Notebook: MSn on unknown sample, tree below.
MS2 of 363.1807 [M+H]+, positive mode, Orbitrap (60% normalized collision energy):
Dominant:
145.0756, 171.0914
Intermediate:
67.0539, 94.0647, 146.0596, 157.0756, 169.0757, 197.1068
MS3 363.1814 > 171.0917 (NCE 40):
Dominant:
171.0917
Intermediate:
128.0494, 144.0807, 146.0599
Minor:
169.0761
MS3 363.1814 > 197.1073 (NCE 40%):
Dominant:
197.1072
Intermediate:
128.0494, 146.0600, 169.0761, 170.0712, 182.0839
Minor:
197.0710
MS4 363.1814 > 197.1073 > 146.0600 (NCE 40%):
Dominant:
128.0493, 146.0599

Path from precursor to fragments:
C21H23N4O2+ -(C10H12N2O2)-> C11H11N2+
C21H23N4O2+ -(C8H10N2O2)-> C13H13N2+
FORMULA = C21H22N4O2
SMILES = c1(C(=O)N2CCN(c3ccc4ccccc4n3)CC2)onc2c1CCCC2
